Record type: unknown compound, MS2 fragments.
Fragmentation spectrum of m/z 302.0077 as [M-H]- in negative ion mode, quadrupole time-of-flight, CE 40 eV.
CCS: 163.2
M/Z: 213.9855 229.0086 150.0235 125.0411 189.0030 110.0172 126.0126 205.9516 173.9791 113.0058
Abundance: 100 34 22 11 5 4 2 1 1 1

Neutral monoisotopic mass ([M-H]-): 302.0077 + 1.0073 = 303.0150 Da
Accurate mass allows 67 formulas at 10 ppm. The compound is C10H10FN3O3S2 (+0.7 ppm, 7 rings plus double bonds).
Peak-by-peak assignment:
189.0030 C7H6FO3S-, loss of C3H3N3S
125.0411 C7H6FO-, loss of C3H3N3O2S2
Which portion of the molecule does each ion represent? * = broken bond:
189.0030 *S(=O)(=O)c1ccc(OC)c(F)c1
125.0411 *c1ccc(OC)c(F)c1
This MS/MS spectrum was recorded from COc1ccc(S(=O)(=O)Nc2nnc(C)s2)cc1F, which has the formula C10H10FN3O3S2.
